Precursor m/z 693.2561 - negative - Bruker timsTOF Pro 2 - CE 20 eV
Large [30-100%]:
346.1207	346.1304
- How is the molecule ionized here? [2M-H]-
- Anyone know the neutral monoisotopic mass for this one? 347.1304
- Anyone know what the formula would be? C17H21N3O3S
